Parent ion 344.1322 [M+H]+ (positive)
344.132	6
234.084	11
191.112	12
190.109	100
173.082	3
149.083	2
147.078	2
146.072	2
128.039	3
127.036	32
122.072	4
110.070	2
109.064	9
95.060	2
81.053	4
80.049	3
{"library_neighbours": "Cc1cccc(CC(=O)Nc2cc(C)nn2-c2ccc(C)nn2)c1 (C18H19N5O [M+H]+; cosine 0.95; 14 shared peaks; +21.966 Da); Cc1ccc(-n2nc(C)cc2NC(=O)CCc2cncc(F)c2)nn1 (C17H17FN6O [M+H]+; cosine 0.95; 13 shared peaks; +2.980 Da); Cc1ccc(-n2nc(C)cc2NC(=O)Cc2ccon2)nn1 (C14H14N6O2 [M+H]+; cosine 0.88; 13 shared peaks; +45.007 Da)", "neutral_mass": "343.1245", "candidate_formulas": "C17H15F2N5O (+1.3 ppm), C10H23FN5O3PS (+1.7 ppm), C9H19F6N5S (-4.7 ppm), C16H23Cl2N3O (+9.1 ppm), C17H20F3NOS (+9.2 ppm); 63 CHNOPSFCl formulas within 10 ppm", "formula": "C17H15F2N5O", "fragments": "234.084 C12H10F2N3+, 127.036 C7H5F2+, 122.072 C6H8N3+", "smiles": "Cc1ccc(-n2nc(C)cc2NC(=O)Cc2cc(F)ccc2F)nn1", "instrument": "Bruker timsTOF Pro 2", "collision_energy": "stepped 20/40/60 eV", "ccs": "176.8"}
